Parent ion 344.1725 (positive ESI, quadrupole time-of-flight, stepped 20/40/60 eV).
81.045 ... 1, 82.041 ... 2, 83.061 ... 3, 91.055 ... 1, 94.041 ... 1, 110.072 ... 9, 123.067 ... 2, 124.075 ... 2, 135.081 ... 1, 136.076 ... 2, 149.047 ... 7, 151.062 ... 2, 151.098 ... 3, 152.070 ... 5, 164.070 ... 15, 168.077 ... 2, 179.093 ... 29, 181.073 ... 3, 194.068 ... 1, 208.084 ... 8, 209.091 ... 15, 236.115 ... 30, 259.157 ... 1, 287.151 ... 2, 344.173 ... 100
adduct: [M+H]+
formula: C17H21N5O3
fragments: 236.115 C10H14N5O2+, 208.084 C8H10N5O2+, 149.047 C6H5N4O+
rdbe: 10
class: Organoheterocyclic compounds / Imidazopyrimidines
smiles: c1c(C)cccc1OCCNc1nc2c(c(=O)n(C)c(=O)n2C)n1C
